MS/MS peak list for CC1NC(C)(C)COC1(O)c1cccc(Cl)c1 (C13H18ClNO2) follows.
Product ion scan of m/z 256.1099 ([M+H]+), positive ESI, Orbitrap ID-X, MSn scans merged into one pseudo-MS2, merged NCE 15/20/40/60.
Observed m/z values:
small, ≤ 5 %: [56.0494]
medium, 5–30 %: [55.0542; 71.0728; 72.0807; 77.0383; 95.0488; 103.0540; 115.0540; 130.0649; 131.0728; 132.0807; 166.0418; 167.0497; 256.1105]
large, > 30 %: [139.0308; 238.0995]
